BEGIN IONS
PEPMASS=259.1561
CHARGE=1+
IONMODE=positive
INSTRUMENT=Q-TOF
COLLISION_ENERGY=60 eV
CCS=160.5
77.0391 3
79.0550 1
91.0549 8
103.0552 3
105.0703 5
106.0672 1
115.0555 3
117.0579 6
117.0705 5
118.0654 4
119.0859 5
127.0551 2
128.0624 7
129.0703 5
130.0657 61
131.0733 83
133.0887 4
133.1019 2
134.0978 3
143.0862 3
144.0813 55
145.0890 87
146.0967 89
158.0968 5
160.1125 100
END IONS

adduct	[M+H]+
formula	C14H18N4O
fragments	160.1125 C11H14N+; 146.0967 C10H12N+; 145.0890 C10H11N+
diagnostic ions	91.0549 = benzyl/tropylium
name	5-[(7,8-dimethyl-1,2,3,4-tetrahydroquinolin-1-yl)methyl]-2,3-dihydro-1H-1,2,4-triazol-3-one
smiles	[nH]1[nH]c(=O)nc1CN1CCCc2ccc(C)c(C)c21
